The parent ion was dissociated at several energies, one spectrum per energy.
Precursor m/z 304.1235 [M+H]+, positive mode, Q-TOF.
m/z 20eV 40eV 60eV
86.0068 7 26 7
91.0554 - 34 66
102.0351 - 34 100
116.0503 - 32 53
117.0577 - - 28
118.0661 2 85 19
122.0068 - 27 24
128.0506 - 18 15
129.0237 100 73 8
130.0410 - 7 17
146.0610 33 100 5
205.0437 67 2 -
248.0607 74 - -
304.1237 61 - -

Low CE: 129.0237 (C3H5N4S+) most intense. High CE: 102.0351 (C7H4N+) most intense.
Assign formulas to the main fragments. 248.0607 C10H10N5OS+, 146.0610 C9H8NO+, 129.0237 C3H5N4S+, 128.0506 C9H6N+, 118.0661 C8H8N+, 117.0577 C8H7N+, 116.0503 C8H6N+, 102.0351 C7H4N+. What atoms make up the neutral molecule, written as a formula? C14H17N5OS. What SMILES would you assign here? CC(C)Cn1nnnc1SCCOc1cccc(C#N)c1.
